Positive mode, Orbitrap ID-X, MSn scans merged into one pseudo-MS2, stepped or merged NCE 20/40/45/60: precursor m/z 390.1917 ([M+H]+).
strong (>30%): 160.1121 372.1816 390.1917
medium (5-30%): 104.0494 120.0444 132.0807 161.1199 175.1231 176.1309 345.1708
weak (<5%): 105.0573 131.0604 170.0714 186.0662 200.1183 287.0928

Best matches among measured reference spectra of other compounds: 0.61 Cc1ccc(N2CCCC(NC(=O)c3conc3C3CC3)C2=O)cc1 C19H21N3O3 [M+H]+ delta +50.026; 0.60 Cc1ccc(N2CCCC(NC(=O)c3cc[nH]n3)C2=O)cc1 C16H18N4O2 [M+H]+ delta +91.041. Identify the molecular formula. C22H23N5O2. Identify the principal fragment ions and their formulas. 372.1816 C22H22N5O+; 176.1309 C11H16N2+; 175.1231 C11H15N2+; 161.1199 C11H15N+; 160.1121 C11H14N+. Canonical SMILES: O=C(O)c1ccccc1Nc1ccnc(Nc2ccc(N3CCCCC3)cc2)n1.
